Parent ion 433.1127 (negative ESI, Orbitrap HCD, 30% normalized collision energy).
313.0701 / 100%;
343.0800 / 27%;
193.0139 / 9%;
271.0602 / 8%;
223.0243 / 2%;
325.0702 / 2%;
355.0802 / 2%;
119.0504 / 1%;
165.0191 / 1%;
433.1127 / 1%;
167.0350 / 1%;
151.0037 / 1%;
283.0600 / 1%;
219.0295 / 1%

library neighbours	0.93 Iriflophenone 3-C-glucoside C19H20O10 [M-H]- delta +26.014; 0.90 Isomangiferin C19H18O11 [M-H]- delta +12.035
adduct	[M-H]-
neutral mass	434.1213
candidate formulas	C15H23N4O9P (-0.7 ppm), C16H24FN4O5PS (+2.5 ppm), C23H19FN4O2S (-3.0 ppm), C21H22O10 (-3.0 ppm), C16H24F5N2O2PS (-3.8 ppm); 136 CHNOPSFCl formulas within 5 ppm
formula	C21H22O10
groups	ketone, phenol, alcohol, benzene ring
smiles	O=C1CC(c2ccc(O)cc2)Oc2cc(O)c(C3OC(CO)C(O)C(O)C3O)c(O)c21
name	Naringenin-6-C-glucoside
